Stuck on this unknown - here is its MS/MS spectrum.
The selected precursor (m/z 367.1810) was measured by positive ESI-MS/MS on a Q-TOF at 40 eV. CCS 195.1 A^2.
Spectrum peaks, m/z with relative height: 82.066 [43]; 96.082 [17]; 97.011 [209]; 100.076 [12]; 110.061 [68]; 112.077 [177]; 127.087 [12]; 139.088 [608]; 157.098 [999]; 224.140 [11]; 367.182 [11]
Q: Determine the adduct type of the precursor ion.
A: [M+H]+
Q: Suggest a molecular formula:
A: C17H26N4O3S
Q: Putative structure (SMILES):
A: NC(=O)C1(O)CCCN(CC(=O)N2CCN(Cc3cccs3)CC2)C1
